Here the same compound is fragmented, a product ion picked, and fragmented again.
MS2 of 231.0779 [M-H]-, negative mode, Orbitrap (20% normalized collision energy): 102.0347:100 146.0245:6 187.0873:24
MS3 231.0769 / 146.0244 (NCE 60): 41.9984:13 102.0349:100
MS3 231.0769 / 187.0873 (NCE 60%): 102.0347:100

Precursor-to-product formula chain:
C12H11N2O3-, minus CO2 gives C11H11N2O-
{"formula": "C12H12N2O3", "smiles": "c12ccccc1c(C(=O)O)nn(C(C)C)c2=O"}
